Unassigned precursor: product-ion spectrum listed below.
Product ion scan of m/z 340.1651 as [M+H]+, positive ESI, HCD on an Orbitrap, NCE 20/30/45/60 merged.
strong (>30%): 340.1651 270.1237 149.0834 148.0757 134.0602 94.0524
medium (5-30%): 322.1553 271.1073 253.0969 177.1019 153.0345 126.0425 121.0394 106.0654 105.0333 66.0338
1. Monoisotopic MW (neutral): 339.1583
2. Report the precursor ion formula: C19H22N3O3+
3. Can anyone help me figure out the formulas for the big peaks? 270.1237 C15H16N3O2+, 149.0834 C9H11NO+, 94.0524 C5H6N2+
4. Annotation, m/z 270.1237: C15H16N3O2+
5. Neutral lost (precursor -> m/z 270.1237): C4H6O
6. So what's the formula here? C19H21N3O3
7. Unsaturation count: 11
8. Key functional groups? amide, methoxy, benzene ring, pyridine
9. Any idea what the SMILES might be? COc1ccc2c(c1)CCN2C(=O)c1ccnc(NC(=O)C(C)C)c1
